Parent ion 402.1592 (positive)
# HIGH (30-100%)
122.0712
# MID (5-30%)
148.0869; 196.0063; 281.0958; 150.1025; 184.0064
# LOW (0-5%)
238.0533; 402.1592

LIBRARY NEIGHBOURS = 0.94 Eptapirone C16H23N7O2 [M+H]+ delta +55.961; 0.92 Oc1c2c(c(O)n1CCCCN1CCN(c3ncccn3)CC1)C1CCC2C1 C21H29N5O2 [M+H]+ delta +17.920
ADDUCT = [M+H]+
NEUTRAL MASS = 401.1522
FORMULA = C19H23N5O3S
FRAGMENTS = 281.0958 C13H17N2O3S+; 196.0063 C8H6NO3S+; 150.1025 C8H12N3+; 148.0869 C8H10N3+; 122.0712 C6H8N3+
NAME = Ipsapirone
SMILES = O=C1c2ccccc2S(=O)(=O)N1CCCCN1CCN(c2ncccn2)CC1
INSTRUMENT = Orbitrap ID-X
COLLISION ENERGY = NCE 45
